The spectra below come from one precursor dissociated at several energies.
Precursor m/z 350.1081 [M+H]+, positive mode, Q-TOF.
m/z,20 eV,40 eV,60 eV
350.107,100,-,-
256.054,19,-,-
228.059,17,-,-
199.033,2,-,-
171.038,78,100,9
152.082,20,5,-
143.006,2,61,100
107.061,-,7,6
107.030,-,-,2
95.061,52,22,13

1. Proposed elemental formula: C17H17ClFN3O2
2. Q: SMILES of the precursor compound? CC(C)(C(=O)NCC(=O)Nc1cccnc1)c1ccc(Cl)cc1F
